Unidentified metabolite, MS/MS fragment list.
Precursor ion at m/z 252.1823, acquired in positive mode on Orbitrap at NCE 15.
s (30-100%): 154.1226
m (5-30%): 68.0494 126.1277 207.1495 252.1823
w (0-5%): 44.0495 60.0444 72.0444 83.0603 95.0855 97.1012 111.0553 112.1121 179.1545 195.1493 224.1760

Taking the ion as [M+H]+, the neutral mass is 252.1823 - 1.0073 = 251.1750 Da.
Got 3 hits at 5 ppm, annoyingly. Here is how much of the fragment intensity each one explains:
C12H21N5O +1.6 ppm, 100%
C9H22FN5O2 -2.9 ppm, 27%
C10H26N3O2P -4.9 ppm, 27%
The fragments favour C12H21N5O (+1.6 ppm; RDBE 5).
Fragment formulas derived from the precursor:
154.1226 C9H16NO+, loss of C3H6N4
126.1277 C8H16N+, loss of C4H6N4O
112.1121 C7H14N+, loss of C5H8N4O
95.0855 C7H11+, loss of C5H11N5O
68.0494 C4H6N+, loss of C8H16N4O
Putative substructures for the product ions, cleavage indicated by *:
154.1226 *CC(=O)NCC1CCCCC1
112.1121 *NCC1CCCCC1
95.0855 *CC1CCCCC1
The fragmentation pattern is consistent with NCc1cn(CC(=O)NCC2CCCCC2)nn1, formula C12H21N5O.
